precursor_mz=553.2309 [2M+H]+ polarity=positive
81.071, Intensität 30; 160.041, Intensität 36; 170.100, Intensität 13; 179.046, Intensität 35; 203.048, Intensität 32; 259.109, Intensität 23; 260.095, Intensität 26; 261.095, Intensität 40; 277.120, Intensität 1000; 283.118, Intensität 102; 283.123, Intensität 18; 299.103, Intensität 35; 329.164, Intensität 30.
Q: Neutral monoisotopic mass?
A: 276.1110
Q: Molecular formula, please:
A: C14H16N2O4
Q: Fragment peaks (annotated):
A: 277.120 C14H17N2O4+, 179.046 C8H7N2O3+, 160.041 C9H6NO2+
Q: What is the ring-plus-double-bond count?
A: 8
Q: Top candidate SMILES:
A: NC(=O)c1nc2cc(OCC3CCCOC3)ccc2o1
Q: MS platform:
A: Bruker timsTOF Pro 2
Q: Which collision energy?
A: 40 eV
Q: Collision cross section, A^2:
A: 225.3
